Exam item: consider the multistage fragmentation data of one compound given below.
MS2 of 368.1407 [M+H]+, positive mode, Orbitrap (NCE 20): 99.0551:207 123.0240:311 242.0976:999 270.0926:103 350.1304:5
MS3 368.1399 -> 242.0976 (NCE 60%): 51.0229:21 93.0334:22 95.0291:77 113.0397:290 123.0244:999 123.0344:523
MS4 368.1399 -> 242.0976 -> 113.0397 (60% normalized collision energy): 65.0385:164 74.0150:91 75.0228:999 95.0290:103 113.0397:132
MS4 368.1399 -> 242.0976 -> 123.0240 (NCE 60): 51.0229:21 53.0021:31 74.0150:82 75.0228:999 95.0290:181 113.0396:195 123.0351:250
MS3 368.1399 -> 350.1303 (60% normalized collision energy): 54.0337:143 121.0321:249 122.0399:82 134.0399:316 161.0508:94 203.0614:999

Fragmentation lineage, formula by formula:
C20H19FN3O3+ -(C5H6N2O2)-> C15H13FNO+ -(C8H9N)-> C7H4FO+
C20H19FN3O3+ -(H2O)-> C20H17FN3O2+
{"formula": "C20H18FN3O3", "smiles": "C(=O)(Nc1cc(C)on1)C(Cc1ccccc1)NC(=O)c1ccc(F)cc1"}
